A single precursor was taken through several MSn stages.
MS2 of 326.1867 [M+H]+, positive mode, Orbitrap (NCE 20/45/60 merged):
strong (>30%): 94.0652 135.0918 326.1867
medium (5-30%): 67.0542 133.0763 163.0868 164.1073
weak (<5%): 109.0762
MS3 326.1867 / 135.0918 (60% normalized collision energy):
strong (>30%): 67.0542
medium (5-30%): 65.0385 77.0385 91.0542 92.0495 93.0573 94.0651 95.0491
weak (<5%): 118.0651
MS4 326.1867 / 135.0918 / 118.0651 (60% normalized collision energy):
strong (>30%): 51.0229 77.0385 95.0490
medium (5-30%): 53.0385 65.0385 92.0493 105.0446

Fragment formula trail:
C19H24N3O2+, minus C11H13NO2 gives C8H11N2+, minus H3N gives C8H8N+
What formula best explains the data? C19H23N3O2
Resolved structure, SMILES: Cc1nc2c([nH]1)CC(C(=O)N1CCc3cc(OC)ccc3C1)CC2
